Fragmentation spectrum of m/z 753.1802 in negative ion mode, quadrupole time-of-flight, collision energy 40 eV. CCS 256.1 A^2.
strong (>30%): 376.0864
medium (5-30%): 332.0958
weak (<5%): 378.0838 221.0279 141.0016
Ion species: [2M-H]-
Provide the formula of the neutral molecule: C18H19NO6S
SMILES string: N1(C(=O)c2occc2CS(=O)(=O)c2ccccc2)CCCC(C(=O)O)C1
